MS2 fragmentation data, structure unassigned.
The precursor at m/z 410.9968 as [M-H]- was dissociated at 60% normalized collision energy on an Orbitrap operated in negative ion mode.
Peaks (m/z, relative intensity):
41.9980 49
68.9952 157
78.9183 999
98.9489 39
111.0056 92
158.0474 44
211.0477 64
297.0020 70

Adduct [M-H]- -> M = 410.9968 + 1.0073 = 412.0041 Da
Elemental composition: C17H12BrF3N2O2, +1.6 ppm, RDBE 11.
Explained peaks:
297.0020 C15H10BrN2-, loss of C2HF3O2
78.9183 Br-, loss of C17H11F3N2O2; bromide
68.9952 CF3-, loss of C16H11BrN2O2
41.9980 CNO-, loss of C16H11BrF3NO; cyanate
Substructures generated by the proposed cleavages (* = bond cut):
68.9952 *C(F)(F)F
So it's O=C(c1ccccc1)N1N=C(c2cccc(Br)c2)CC1(O)C(F)(F)F, which fits C17H12BrF3N2O2.
